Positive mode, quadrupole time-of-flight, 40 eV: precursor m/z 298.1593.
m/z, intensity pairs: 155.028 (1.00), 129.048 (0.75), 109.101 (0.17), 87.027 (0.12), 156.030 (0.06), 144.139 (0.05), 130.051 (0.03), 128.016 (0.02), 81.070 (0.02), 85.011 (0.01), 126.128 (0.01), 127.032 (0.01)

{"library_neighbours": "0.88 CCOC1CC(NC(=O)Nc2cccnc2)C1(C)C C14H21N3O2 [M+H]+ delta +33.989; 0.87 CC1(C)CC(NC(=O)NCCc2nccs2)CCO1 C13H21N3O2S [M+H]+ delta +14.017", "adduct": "[M+H]+", "neutral_mass": "297.1511", "formula": "C14H23N3O2S", "precursor_ion": "C14H24N3O2S+", "smiles": "n1c(NC(=O)NCC2(CCO)CCCC2)sc(C)c1C", "name": "3-(4,5-dimethyl-1,3-thiazol-2-yl)-1-{[1-(2-hydroxyethyl)cyclopentyl]methyl}urea"}
